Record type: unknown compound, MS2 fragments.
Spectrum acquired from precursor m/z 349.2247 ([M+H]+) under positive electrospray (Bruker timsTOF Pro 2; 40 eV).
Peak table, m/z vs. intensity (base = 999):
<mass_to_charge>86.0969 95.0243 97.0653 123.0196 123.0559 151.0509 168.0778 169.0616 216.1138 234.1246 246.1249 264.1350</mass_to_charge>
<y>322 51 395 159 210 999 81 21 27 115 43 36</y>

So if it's [M+H]+, the molecule itself is 349.2247 - 1.0073 = 348.2174 Da.
Within 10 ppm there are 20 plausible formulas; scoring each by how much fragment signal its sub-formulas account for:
C11H28N10OS +1.7 ppm, 92%
C18H28N4O3 +3.7 ppm, 100%
C13H29ClN8O +6.1 ppm, 88%
C15H30ClFN6 -8.7 ppm, 88%
The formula C18H28N4O3 best accounts for the observed fragments, at +3.7 ppm and RDBE 7.
Fragment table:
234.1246 C12H16N3O2+, loss of C6H13NO
168.0778 C7H10N3O2+, loss of C11H19NO
151.0509 C7H7N2O2+, loss of C11H22N2O
123.0559 C6H7N2O+, loss of C12H22N2O2
123.0196 C5H3N2O2+, loss of C13H26N2O
97.0653 C6H9O+, loss of C12H20N4O2
86.0969 C5H12N+, loss of C13H17N3O3
Top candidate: 5-ethoxy-N-{[4-(piperidin-1-yl)oxan-4-yl]methyl}pyrazine-2-carboxamide, C18H28N4O3, SMILES CCOc1cnc(C(=O)NCC2(N3CCCCC3)CCOCC2)cn1
